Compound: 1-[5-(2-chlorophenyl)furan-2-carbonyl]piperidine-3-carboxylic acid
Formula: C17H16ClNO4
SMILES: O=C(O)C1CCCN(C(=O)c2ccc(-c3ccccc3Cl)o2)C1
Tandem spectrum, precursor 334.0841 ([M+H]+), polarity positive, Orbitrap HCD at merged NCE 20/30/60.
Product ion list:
- DOMINANT (30-100%): 149.0152 [C9H6Cl+] 205.0052 [C11H6ClO2+]
- INTERMEDIATE (5-30%): 94.0651 [C6H8N+] 316.0735 [C17H15ClNO3+] 334.0838 [C17H17ClNO4+]
- MINOR (0-5%): 84.0807 [C5H10N+] 112.0756 [C6H10NO+] 174.0761
